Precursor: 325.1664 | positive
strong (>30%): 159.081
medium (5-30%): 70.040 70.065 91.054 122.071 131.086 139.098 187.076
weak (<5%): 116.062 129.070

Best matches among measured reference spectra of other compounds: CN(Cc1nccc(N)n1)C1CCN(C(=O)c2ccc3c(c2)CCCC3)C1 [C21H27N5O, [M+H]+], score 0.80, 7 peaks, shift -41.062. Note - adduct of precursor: [M+H]+. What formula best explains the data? C18H20N4O2. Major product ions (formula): 187.076 C12H11O2+; 159.081 C11H11O+; 131.086 C10H11+. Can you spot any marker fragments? 70.065 = pyrrolinium (proline/pyrrolidine immonium). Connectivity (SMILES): C(C(=O)N1CCCC1c1nc[nH]n1)c1coc2c(C)c(C)ccc12. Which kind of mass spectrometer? Bruker timsTOF Pro 2. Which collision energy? 40 eV. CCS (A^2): 178.2.
